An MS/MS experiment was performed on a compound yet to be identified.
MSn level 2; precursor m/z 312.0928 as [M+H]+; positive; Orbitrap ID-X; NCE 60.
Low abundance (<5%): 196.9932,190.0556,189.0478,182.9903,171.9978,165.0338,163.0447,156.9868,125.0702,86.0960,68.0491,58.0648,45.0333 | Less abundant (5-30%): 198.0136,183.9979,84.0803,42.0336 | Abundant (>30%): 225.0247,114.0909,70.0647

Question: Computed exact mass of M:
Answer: 311.0859
Question: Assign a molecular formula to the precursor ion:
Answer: C14H19ClN3OS+
Question: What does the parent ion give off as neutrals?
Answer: C4H9NO (morpholine) to 225.0247
Question: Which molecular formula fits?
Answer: C14H18ClN3OS
Question: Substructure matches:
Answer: tertiary amine, aniline nitrogen, benzene ring, morpholine, thiazole, aryl chloride
Question: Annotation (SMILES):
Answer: Cc1cc(Cl)cc2sc(NCCN3CCOCC3)nc12
